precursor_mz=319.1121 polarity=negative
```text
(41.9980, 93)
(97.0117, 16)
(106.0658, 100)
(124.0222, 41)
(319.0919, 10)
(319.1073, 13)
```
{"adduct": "[M-H]-", "neutral_mass": "320.1195", "formula": "C16H20N2O3S", "smiles": "Cc1ccccc1NC(=O)NCC(OCCO)c1cccs1", "instrument": "Orbitrap ID-X, MSn scans merged into one pseudo-MS2", "collision_energy": "stepped or merged NCE 15/20/40/60"}
